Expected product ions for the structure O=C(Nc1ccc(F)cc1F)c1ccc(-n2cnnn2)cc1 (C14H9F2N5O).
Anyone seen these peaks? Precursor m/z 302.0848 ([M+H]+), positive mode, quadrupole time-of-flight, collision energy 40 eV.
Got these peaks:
{128.031, 999}
{119.061, 676}
{117.045, 649}
{145.041, 378}
{104.026, 265}
{101.020, 206}
{92.050, 193}
{184.058, 84}
{189.052, 77}
{90.035, 74}
{204.065, 60}
{145.051, 56}
{203.054, 51}
{146.059, 44}
{204.059, 40}
{76.030, 34}
